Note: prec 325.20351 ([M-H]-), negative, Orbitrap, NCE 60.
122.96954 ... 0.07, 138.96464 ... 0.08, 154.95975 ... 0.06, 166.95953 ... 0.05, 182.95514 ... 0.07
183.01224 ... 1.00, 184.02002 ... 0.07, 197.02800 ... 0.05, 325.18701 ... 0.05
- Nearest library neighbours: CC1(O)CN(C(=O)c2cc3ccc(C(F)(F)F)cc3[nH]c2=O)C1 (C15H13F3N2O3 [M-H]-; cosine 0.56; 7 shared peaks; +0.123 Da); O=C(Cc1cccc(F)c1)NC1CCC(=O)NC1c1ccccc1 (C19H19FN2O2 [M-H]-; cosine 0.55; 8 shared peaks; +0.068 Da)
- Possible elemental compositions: C19H26N4O (+0.4 ppm), C11H28ClFN8 (-0.5 ppm), C15H31FO6 (+1.0 ppm), C19H34S2 (+1.8 ppm), C18H30O5 (+4.5 ppm); 10 CHNOPSFCl formulas within 5 ppm
- Give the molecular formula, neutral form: C19H26N4O
- Formula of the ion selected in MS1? C19H25N4O-
